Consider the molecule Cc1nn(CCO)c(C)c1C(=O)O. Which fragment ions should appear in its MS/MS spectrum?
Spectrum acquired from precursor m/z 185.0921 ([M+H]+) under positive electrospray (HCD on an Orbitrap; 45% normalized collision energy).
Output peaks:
97.0757 100 C5H9N2+
45.0333 61 C2H5O+
141.0655 44 C6H9N2O2+
123.0913 37 C7H11N2+
56.0492 28
123.0549 14 C6H7N2O+
42.0337 13
167.0812 12 C8H11N2O2+
82.0648 12
67.0413 11
80.0491 8 C5H6N+
185.0919 6 C8H13N2O3+
55.0540 6
70.0647 6
95.0600 5 C5H7N2+
94.0648 4 C6H8N+
65.0382 3
81.0569 2
141.1018 2 C7H13N2O+
